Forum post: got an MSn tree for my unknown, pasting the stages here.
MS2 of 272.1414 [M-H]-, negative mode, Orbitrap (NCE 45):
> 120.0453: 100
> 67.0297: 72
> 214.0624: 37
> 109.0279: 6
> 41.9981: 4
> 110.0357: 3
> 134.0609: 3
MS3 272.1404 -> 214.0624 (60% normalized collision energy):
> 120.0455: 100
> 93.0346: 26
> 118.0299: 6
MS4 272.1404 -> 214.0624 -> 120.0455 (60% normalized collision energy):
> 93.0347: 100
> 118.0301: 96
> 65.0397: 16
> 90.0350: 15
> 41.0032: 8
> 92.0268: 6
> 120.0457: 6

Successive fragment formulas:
C15H18N3O2- -(C4H10)-> C11H8N3O2-
Formula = C15H19N3O2
Smiles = CC(C)Oc1ccc(C(C)NC(=O)c2cn[nH]c2)cc1
